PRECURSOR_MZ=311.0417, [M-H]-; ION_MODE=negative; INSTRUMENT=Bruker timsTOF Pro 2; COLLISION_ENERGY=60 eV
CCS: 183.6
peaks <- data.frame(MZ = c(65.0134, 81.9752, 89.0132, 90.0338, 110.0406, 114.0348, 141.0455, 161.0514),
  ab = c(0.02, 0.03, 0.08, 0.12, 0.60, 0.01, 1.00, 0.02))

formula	C15H9FN4OS
smiles	N#Cc1ccsc1NC(=O)c1ccn(-c2ccccc2F)n1
